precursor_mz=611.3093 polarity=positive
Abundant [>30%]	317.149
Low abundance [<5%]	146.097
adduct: [2M+Na]+
formula: C16H18N6
groups: aniline nitrogen; benzene ring; pyrimidine
smiles: Cc1cc(NC2Cc3ccccc3N(C)C2)n2ncnc2n1
instrument: Bruker timsTOF Pro 2
collision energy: stepped 20/40/60 eV
ccs: 272.1
